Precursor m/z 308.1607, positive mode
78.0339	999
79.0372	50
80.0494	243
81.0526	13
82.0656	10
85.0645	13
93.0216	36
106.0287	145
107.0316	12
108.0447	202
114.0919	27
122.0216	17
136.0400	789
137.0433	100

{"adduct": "[M+H]+", "candidate_formulas": "C15H21N3O4 (+0.7 ppm), C10H22ClN7O2 (+3.5 ppm), C14H26ClNO4 (-5.2 ppm), C13H26FN3S2 (-5.8 ppm), C14H24F2NO2P (+7.0 ppm); 21 CHNOPSFCl formulas within 10 ppm", "formula": "C15H21N3O4", "fragments": "136.0400 C7H6NO2+, 108.0447 C6H6NO+, 106.0287 C6H4NO+, 93.0216 C5H3NO+, 80.0494 C5H6N+, 78.0339 C5H4N+", "smiles": "CNC(=O)C1(COC)CCCN1C(=O)c1cccnc1OC", "instrument": "Bruker timsTOF Pro 2", "collision_energy": "60 eV", "ccs": "166.4"}
